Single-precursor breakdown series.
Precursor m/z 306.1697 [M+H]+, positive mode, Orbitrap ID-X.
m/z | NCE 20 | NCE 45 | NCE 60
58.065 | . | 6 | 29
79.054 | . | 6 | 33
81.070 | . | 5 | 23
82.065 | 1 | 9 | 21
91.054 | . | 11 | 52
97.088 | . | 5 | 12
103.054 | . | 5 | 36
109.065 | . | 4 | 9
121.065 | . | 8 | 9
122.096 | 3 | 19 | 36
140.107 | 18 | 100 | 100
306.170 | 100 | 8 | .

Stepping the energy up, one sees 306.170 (C17H24NO4+) lose its lead to 140.107 (C8H14NO+).
Q: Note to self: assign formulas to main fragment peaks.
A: 140.107 C8H14NO+, 122.096 C8H12N+, 103.054 C8H7+, 97.088 C6H11N+, 91.054 C7H7+, 82.065 C5H8N+, 81.070 C6H9+, 79.054 C6H7+
Q: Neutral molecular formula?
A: C17H23NO4
Q: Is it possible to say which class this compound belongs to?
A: Alkaloids and derivatives / Tropane alkaloids
Q: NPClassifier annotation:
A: Alkaloids > Ornithine alkaloids
Q: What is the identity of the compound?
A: anisodamine
Q: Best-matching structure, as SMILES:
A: CN1C2CC(OC(=O)C(CO)c3ccccc3)CC1C(O)C2
Q: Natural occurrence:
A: Hyoscyamus albus, Anisodus tanguticus, Duboisia myoporoides, Physochlaina alaica and others
